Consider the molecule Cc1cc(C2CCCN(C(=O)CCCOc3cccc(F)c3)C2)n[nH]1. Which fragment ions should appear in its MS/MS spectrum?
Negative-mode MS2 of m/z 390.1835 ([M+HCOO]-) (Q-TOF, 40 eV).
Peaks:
-----
111.025 (1.00) (C6H4FO-)
164.118 (0.37) (C9H14N3-)
164.122 (0.12)
163.112 (0.08)
-----
